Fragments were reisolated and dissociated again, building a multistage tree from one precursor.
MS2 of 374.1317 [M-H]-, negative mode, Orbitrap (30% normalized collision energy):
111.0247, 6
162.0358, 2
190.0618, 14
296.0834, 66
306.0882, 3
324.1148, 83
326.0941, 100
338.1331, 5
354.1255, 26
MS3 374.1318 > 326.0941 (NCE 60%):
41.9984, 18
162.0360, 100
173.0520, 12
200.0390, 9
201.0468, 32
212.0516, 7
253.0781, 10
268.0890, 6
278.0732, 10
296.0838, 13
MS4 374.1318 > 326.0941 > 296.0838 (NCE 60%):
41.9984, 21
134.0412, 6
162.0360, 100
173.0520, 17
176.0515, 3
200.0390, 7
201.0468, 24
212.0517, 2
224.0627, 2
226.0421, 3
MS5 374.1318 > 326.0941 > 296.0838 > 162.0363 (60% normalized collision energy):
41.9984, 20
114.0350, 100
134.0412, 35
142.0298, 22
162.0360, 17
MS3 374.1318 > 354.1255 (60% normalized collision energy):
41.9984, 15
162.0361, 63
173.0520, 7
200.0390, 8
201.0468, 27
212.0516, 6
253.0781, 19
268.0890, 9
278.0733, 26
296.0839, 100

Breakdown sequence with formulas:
C19H18F2N3O3- -(C2H5F)-> C17H13FN3O3- -(CH2O)-> C16H11FN3O2- -(C7H6N2O)-> C9H5FNO-
C19H18F2N3O3- -(FH)-> C19H17FN3O3-
Neutral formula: C19H19F2N3O3. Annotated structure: O=C(NCc1nc2c(c(=O)[nH]1)COCC2)C1(c2c(F)cccc2F)CCC1.
